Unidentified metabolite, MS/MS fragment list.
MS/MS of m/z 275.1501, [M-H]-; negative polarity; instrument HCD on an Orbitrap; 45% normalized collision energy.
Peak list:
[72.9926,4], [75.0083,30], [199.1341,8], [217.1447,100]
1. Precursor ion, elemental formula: C13H23O6-
2. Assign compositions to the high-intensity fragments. 217.1447 C11H21O4-, 199.1341 C11H19O3-, 75.0083 C2H3O3-, 72.9926 C2HO3-
3. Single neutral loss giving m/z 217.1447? C2H2O2
4. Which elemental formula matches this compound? C13H24O6
5. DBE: 2
6. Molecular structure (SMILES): O=C(O)COCCCCCCCCCOCC(=O)O
